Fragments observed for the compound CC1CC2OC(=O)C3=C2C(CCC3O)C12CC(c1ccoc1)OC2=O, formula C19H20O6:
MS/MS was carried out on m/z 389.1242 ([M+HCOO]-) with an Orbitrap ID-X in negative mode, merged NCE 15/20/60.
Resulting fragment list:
44.998 ... 999 CHO2-
325.107 ... 326 C19H17O5-
343.118 ... 299 C19H19O6-
